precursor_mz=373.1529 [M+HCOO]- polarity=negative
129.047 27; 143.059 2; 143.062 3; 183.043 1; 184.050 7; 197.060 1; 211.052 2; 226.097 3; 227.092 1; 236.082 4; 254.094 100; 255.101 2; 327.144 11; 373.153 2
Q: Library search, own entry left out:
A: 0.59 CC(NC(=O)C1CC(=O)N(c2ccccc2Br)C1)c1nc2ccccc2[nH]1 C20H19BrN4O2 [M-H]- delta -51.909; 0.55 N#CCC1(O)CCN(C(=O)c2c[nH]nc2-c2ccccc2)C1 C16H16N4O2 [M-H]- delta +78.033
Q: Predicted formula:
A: C17H20N4O3
Q: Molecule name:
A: 2-[3-hydroxy-1-(1,6-naphthyridine-4-carbonyl)piperidin-3-yl]-N-methylacetamide
Q: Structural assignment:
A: CNC(=O)CC1(O)CCCN(C(=O)c2ccnc3ccncc23)C1
Q: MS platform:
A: Bruker timsTOF Pro 2
Q: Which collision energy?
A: 20/40/60 eV combined
Q: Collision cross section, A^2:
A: 184.0
